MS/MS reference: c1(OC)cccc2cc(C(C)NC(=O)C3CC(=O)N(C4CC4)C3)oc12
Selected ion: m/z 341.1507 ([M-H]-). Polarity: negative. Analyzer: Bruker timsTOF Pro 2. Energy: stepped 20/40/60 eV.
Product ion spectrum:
high (>30%):
341.151 [C19H21N2O4-]
mid (5-30%):
98.025 [C4H4NO2-], 132.022 [C8H4O2-], 147.045 [C9H7O2-], 159.045 [C10H7O2-], 174.055 [C10H8NO2-], 175.064 [C10H9NO2-], 190.088 [C11H12NO2-], 205.098, 272.093 [C15H14NO4-], 326.125 [C18H18N2O4-]
low (<5%):
104.027 [C7H4O-], 134.037 [C8H6O2-], 158.036 [C10H6O2-], 160.041 [C9H6NO2-], 325.120 [C18H17N2O4-]
Collision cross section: 191.1
